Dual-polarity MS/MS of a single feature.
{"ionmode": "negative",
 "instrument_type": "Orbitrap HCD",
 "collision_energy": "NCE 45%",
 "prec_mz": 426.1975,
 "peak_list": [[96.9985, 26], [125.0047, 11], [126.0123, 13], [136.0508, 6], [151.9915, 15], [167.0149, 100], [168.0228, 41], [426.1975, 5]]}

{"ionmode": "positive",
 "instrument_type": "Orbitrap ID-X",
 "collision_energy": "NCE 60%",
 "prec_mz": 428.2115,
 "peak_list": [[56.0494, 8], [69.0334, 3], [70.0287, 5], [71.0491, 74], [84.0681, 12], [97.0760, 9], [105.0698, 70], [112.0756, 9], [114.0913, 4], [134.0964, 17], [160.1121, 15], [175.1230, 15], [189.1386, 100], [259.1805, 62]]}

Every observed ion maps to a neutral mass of 427.2048 from 426.1975 as [M-H]-; 427.2042 from 428.2115 as [M+H]+.
1. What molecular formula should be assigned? C22H29N5O2S
2. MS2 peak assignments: from the [M-H]- precursor, 168.0228 C6H6N3OS-, 151.9915 C5H2N3OS-, 136.0508 C6H6N3O-, 126.0123 C4H4N3S-, 96.9985 C4H3NS-
3. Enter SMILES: CC(=O)Nc1ccc(SCCCC(=O)N2CCN(CCc3ccccc3)CC2)nn1
